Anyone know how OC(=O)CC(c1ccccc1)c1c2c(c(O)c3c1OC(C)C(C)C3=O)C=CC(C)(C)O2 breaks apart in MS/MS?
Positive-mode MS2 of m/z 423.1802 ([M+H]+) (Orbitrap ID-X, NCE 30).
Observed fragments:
big peaks [>30%]	107.049	275.128 [C16H19O4+]	363.159 [C23H23O4+]
mid-size peaks [5-30%]	149.060 [C9H9O2+]	301.108 [C17H17O5+]	405.171 [C25H25O5+]
